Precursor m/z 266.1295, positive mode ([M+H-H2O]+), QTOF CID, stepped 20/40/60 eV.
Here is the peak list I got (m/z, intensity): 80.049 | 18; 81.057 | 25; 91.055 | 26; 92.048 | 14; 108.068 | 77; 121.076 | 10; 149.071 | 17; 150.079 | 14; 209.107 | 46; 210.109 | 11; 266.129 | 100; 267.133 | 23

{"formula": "C16H17N3O2", "fragments": "149.071 C8H9N2O+, 108.068 C6H8N2+, 92.048 C6H6N+, 91.055 C7H7+, 80.049 C5H6N+", "groups": "amide; benzene ring; pyridine", "smiles": "C(=O)(Cc1ccccc1)NCC(=O)Nc1cc(C)ccn1"}
